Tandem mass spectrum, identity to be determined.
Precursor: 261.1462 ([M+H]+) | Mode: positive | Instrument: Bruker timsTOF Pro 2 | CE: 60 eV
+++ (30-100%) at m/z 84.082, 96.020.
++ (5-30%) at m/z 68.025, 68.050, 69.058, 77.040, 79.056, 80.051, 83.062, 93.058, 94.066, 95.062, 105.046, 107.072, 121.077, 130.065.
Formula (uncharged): C12H16N6O. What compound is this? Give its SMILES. c1cnn(C)c1C1CCCCN1C(=O)c1c[nH]nn1.
